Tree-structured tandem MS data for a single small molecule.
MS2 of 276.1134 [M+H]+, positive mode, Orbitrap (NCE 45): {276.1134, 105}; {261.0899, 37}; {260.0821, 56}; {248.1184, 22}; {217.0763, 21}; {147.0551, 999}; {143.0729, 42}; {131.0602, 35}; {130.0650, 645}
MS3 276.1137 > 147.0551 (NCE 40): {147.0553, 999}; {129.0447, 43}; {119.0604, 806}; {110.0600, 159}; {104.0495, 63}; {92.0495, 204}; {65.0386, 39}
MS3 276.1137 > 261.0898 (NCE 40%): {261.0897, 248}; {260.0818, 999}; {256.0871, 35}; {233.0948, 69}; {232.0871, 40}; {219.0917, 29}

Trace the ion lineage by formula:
C17H14N3O+ -(C9H7N)-> C8H7N2O+
C17H14N3O+ -(CH3)-> C16H11N3O+
formula: C17H13N3O
smiles: Cn1cc(C=C2C(=O)Nc3cccnc32)c2ccccc21
